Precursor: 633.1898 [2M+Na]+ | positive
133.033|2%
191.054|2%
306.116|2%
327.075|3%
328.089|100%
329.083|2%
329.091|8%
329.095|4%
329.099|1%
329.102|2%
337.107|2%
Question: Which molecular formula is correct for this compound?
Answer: C15H16FN3OS
Question: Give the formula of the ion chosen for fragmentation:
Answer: C30H32F2N6NaO2S2+
Question: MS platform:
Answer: Bruker timsTOF Pro 2
Question: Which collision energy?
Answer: 20 eV
Question: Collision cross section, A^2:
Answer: 254.9
